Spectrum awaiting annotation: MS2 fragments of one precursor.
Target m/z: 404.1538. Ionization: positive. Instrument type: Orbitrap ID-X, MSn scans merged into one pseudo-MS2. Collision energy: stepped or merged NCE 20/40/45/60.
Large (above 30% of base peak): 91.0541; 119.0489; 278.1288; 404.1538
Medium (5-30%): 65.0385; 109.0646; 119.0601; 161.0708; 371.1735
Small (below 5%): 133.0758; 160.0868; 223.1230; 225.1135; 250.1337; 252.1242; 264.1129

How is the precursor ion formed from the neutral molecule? [M+H]+. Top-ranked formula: C22H21N5OS. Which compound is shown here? 4-methyl-N-(1-methyl-2-{[(4-methyl-2-pyrimidinyl)sulfanyl]methyl}-1H-benzimidazol-5-yl)benzamide. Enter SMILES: c1(C(=O)Nc2ccc3c(c2)nc(CSc2nccc(C)n2)n3C)ccc(C)cc1.
